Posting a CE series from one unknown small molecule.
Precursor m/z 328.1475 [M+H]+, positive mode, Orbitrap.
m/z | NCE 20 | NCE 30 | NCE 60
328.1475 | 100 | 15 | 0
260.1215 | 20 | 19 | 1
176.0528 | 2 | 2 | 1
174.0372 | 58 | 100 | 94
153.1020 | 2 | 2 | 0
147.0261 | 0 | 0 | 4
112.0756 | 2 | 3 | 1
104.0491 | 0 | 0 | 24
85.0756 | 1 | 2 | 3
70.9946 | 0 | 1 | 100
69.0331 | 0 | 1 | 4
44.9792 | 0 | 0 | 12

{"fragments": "260.1215 C14H18N3S+, 174.0372 C10H8NS+, 104.0491 C7H6N+", "formula": "C18H21N3OS", "smiles": "c1(-c2ccccc2)nc(CN2CCN(C(=O)C3CC3)CC2)cs1"}
